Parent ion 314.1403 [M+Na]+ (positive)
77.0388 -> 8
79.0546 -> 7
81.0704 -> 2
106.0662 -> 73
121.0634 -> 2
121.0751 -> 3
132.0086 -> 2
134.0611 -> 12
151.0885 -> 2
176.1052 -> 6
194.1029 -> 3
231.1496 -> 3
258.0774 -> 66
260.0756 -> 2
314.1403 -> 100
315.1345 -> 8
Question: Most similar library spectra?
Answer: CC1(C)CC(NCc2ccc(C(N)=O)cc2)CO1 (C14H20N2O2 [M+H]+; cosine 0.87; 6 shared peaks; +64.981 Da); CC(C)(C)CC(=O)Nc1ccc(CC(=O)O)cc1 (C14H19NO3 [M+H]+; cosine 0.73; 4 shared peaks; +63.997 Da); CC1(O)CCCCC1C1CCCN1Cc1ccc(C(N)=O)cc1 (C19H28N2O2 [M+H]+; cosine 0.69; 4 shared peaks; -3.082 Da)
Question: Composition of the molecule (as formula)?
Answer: C13H25NO4S
Question: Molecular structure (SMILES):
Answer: CC(C)(C)S(=O)(=O)CCNC(=O)C1(O)CCCCC1
Question: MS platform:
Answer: Bruker timsTOF Pro 2
Question: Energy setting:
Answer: 20/40/60 eV combined
Question: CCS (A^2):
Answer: 175.8
